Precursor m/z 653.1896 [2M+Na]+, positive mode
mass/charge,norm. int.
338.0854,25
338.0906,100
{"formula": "C14H13F4N3O", "instrument": "Bruker timsTOF Pro 2", "collision_energy": "20 eV", "ccs": "238.2"}
